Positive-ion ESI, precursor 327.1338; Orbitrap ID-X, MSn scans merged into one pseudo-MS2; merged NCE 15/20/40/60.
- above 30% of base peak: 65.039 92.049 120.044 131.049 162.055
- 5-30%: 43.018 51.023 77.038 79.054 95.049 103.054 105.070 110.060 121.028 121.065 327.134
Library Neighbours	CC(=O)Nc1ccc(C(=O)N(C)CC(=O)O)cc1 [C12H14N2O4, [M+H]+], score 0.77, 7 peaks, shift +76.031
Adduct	[M+H]+
Candidate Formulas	C18H18N2O4 (-0.4 ppm), C15H22ClF3O2 (+1.5 ppm), C11H24ClN4O3P (-2.9 ppm); 28 CHNOPSFCl formulas within 5 ppm
Formula	C18H18N2O4
Fragments	162.055 C9H8NO2+, 131.049 C9H7O+, 121.028 C7H5O2+, 120.044 C7H6NO+, 103.054 C8H7+, 95.049 C6H7O+, 92.049 C6H6N+, 77.038 C6H5+
Smiles	CC(=O)Nc1ccc(C(=O)NCCc2ccc(C(=O)O)cc2)cc1
